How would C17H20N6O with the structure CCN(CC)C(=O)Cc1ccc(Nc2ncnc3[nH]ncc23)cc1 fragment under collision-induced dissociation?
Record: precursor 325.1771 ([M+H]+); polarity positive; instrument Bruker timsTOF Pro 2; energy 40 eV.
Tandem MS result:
+++ [>30%]: 225.1007; 224.0937 [C12H10N5+]; 252.0884 [C13H10N5O+]. ++ [5-30%]: 325.1778 [C17H21N6O+]; 106.0656 [C7H8N+]; 197.0840; 74.0966 [C4H12N+]; 198.0899.
